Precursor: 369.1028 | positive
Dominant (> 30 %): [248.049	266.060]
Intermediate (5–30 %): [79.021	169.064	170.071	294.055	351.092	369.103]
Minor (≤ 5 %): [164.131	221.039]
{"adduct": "[M+H]+", "candidate_formulas": "C18H16N4O3S (+3.3 ppm), C13H24Cl2F2O5 (-3.7 ppm), C14H21FO8S (+3.8 ppm), C20H14F2N2O3 (-4.7 ppm); 73 CHNOPSFCl formulas within 5 ppm", "formula": "C18H16N4O3S", "precursor_ion": "C18H17N4O3S+", "neutral_losses": "H2O (water) to 351.092", "class": "Benzene and substituted derivatives / Anilides", "groups": "amide, sulfone, benzene ring", "smiles": "c1nc(N)c(C(=O)Nc2ccccc2)nc1-c1ccc(S(C)(=O)=O)cc1", "instrument": "Orbitrap ID-X", "collision_energy": "30% (normalized)"}
